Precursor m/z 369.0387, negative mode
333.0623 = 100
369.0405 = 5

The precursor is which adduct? [M+Cl]-. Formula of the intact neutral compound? C14H14ClF3N2O2. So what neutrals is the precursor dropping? ClH (hydrogen chloride) to 333.0623. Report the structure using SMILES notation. C(=O)(NCCNC(=O)c1cc(Cl)cc(C(F)(F)F)c1)C1CC1. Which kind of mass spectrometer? Bruker timsTOF Pro 2. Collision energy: 20 eV. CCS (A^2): 248.6.
